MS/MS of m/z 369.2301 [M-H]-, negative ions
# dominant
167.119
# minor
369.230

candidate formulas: C21H30N4O2 (+1.4 ppm), C20H35ClN2O2 (-3.6 ppm), C16H36FN2O4P (-6.2 ppm); 36 CHNOPSFCl formulas within 10 ppm
formula: C21H30N4O2
rdbe: 9
smiles: CN1CCC(CNC(=O)N2CCCC(C(=O)NC3CC3)C2)c2ccccc21
instrument: Bruker timsTOF Pro 2
collision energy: 20 eV
ccs: 194.3
